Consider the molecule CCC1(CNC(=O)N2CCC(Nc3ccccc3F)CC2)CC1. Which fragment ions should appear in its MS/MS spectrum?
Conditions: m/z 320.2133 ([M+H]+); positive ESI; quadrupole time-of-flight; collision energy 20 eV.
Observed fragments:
84.0811	32
127.0872	11
176.0878	8
193.0780	57
195.1305	6
209.1657	26
221.1090	100
238.1355	17
320.2138	94
